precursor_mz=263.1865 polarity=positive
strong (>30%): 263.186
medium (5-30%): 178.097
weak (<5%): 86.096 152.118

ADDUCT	[M+H]+
FORMULA	C14H22N4O
FRAGMENTS	178.097 C9H12N3O+
GROUPS	urea; pyrimidine
NAME	1-(2-tert-butylpyrimidin-5-yl)-3-(3-methylcyclobutyl)urea
SMILES	CC1CC(NC(=O)Nc2cnc(C(C)(C)C)nc2)C1
INSTRUMENT	Orbitrap ID-X
COLLISION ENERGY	NCE 15%
